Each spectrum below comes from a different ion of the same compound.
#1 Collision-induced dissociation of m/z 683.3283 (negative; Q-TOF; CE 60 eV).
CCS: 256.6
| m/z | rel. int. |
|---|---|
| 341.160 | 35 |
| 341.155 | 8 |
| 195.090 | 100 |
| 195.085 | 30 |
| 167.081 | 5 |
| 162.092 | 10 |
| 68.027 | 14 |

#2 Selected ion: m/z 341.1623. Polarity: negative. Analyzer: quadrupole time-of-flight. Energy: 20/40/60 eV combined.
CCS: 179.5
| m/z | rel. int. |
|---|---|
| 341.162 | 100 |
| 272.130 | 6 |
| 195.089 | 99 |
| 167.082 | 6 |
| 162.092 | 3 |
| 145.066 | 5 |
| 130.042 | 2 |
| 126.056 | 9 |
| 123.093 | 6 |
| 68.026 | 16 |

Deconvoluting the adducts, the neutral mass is 342.1678 from 683.3283 as [2M-H]-; 342.1696 from 341.1623 as [M-H]-.
1. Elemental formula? C18H22N4O3
2. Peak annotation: from the [2M-H]- precursor, 341.160 C18H21N4O3-; 195.090 C8H11N4O2-; 162.092 C10H12NO-; 68.027 C2H2N3-
3. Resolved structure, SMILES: n1(C2CC(C(=O)O)CC2NC(=O)Cc2cccc(CC)c2)ccnn1
